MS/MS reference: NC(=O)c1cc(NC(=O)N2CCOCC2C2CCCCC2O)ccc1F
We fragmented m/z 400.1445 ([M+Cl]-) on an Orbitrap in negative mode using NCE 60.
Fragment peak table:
41.9981 100
153.0464 55
154.1234 44
